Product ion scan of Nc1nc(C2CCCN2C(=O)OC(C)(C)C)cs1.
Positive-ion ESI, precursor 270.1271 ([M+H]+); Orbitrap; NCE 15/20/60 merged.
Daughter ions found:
170.0745 100
153.0478 38
141.0478 29
214.0646 28
94.0648 13
111.0260 10
136.0213 4
67.0539 3
99.0260 3
82.0648 3
124.0866 2
95.0488 2
126.0368 2
